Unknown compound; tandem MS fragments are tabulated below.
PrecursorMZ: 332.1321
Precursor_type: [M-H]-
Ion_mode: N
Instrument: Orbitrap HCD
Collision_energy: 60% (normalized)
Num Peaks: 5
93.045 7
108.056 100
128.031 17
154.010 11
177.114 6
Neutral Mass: 333.1401
Formula: C16H17F2N5O
Groups: urea; benzene ring; piperazine; aryl fluoride
Smiles: Cc1ccc(N2CCN(C(=O)Nc3cc(F)cc(F)c3)CC2)nn1
